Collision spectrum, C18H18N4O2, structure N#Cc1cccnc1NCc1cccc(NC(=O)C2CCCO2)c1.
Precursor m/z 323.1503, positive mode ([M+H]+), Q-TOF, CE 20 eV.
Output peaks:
mz,intensity
108.082,2
148.076,5
160.077,2
176.108,85
204.102,100
323.151,19
CCS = 178.8
